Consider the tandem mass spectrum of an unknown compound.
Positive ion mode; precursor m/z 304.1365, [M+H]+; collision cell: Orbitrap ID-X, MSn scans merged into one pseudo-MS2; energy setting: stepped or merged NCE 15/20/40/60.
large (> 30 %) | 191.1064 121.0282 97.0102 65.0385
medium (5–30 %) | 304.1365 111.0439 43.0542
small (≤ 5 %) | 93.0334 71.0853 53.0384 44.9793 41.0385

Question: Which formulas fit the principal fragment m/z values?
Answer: 191.1064 C12H15O2+, 121.0282 C7H5O2+, 97.0102 C5H5S+, 65.0385 C5H5+, 43.0542 C3H7+
Question: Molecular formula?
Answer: C17H21NO2S
Question: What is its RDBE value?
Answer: 8
Question: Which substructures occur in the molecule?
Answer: amide, benzene ring, thiophene
Question: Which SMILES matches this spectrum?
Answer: CC(C)CCOc1ccc(C(=O)NCc2cccs2)cc1
